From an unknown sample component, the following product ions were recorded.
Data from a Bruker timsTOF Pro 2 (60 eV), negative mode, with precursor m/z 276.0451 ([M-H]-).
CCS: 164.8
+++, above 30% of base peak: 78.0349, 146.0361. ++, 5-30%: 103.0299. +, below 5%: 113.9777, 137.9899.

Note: [M-H]- assumed; M = 276.0451 + 1.0073 = 277.0524 Da.
Elemental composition C12H11N3O3S (+1.0 ppm, RDBE 9), picked from 46 formulas within 10 ppm.
So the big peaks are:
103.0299 C6H3N2-, loss of C6H7NO3S
78.0349 C5H4N-, loss of C7H6N2O3S
Fragment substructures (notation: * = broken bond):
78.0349 *c1ccncc1
Taken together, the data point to c1cnccc1C(=O)Nc1nc(CC(=O)OC)cs1 (C12H11N3O3S).
